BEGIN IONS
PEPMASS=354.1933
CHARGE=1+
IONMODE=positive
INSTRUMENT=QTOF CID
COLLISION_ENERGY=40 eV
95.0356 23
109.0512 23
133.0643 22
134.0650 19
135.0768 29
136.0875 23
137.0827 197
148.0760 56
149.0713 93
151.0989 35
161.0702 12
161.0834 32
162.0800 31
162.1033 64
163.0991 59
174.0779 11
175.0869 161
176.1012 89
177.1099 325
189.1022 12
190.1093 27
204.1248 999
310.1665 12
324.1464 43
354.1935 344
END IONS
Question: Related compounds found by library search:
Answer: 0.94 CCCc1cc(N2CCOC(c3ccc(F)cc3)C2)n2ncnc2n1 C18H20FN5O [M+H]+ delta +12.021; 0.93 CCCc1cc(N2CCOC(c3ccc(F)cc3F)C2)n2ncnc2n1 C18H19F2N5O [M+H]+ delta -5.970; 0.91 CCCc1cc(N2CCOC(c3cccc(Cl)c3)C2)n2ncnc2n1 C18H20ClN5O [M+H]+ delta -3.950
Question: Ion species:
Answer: [M+H]+
Question: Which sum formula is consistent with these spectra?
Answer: C19H23N5O2
Question: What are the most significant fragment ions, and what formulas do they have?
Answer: 324.1464 C17H18N5O2+, 204.1248 C10H14N5+, 163.0991 C8H11N4+, 161.0834 C8H9N4+, 148.0760 C9H10NO+
Question: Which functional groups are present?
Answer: methoxy; benzene ring; morpholine; pyrimidine
Question: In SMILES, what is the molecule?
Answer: CCCc1cc(N2CCOC(c3cccc(OC)c3)C2)n2ncnc2n1
